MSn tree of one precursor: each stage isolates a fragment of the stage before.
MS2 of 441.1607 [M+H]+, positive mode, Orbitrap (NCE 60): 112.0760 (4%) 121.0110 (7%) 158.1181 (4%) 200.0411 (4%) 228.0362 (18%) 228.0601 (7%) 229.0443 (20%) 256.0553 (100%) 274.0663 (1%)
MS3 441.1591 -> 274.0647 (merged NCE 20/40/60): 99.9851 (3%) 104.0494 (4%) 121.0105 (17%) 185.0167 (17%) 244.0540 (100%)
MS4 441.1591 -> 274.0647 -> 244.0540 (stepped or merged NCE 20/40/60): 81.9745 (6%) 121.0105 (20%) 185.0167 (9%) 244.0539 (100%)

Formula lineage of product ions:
C22H25N4O4S+ -(C9H13NO2)-> C13H12N3O2S+ -(CH2O)-> C12H10N3OS+
Based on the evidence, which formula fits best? C22H24N4O4S. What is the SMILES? CCOC(=O)C1CCN(C(=O)Cn2nc(C)c3sc(-c4ccccc4)nc3c2=O)CC1. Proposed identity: ETHYL 1-(2-{7-METHYL-4-OXO-2-PHENYL-4H,5H-[1,3]THIAZOLO[4,5-D]PYRIDAZIN-5-YL}ACETYL)PIPERIDINE-4-CARBOXYLATE.
